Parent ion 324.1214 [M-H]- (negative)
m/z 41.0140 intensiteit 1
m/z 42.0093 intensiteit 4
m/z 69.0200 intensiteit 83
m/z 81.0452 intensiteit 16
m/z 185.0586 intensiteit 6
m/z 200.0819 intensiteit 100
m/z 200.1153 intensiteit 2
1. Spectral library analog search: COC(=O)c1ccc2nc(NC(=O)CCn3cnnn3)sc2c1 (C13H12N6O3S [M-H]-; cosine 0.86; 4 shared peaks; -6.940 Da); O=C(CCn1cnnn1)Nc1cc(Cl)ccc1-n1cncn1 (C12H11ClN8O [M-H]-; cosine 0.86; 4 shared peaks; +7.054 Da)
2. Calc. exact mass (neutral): 325.1287
3. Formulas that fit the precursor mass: C15H15N7O2 (-0.1 ppm), C13H24ClNO6 (-1.7 ppm), C13H28NO2PS2 (-3.8 ppm); 25 CHNOPSFCl formulas within 5 ppm
4. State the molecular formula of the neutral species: C15H15N7O2
5. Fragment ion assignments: 200.0819 C11H10N3O-; 81.0452 C4H5N2-; 69.0200 CHN4-
6. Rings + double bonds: 12
7. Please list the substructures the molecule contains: amide, ketone, benzene ring, imidazole
8. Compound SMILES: c1cc(C(=O)c2nccn2C)ccc1NC(=O)CCn1cnnn1
9. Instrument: Orbitrap ID-X
10. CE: NCE 60%
